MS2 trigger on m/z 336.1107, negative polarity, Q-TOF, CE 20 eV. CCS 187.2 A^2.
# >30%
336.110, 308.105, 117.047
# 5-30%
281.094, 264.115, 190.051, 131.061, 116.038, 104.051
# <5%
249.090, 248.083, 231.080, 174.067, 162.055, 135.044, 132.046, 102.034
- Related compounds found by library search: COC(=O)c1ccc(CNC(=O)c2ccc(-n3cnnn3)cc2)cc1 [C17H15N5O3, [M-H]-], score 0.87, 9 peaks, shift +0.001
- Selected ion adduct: [M-H]-
- From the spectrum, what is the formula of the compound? C17H15N5O3
- Which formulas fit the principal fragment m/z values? 190.051 C10H8NO3-, 132.046 C8H6NO-, 104.051 C7H6N-
- Enter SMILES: COC(=O)c1ccc(CNC(=O)c2cccc(-n3cnnn3)c2)cc1
- Best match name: methyl 4-({[3-(1H-1,2,3,4-tetrazol-1-yl)phenyl]formamido}methyl)benzoate
